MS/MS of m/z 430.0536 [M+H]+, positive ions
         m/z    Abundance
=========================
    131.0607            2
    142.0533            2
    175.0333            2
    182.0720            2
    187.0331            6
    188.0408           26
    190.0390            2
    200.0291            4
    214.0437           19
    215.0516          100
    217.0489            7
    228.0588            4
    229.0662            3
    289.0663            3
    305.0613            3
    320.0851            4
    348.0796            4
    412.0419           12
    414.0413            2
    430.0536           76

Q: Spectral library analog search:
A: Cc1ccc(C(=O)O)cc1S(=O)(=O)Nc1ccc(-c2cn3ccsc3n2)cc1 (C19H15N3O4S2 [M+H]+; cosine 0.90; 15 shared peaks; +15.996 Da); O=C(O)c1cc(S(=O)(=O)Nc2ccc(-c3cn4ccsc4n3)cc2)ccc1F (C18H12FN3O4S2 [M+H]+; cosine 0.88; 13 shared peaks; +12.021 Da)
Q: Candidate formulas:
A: C19H15N3O5S2 (+2.4 ppm), C11H11F4N7O5S (-3.6 ppm), C13H17ClF5NO5S (+6.3 ppm), C18H18F2NO3PS2 (+6.9 ppm); 283 CHNOPSFCl formulas within 10 ppm
Q: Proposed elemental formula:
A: C19H15N3O5S2
Q: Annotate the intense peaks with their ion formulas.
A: 412.0419 C19H14N3O4S2+; 214.0437 C11H8N3S+
Q: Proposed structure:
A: COc1ccc(C(=O)O)cc1S(=O)(=O)Nc1ccc(-c2cn3ccsc3n2)cc1
Q: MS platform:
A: Bruker timsTOF Pro 2
Q: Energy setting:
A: stepped 20/40/60 eV
Q: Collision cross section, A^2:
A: 193.5
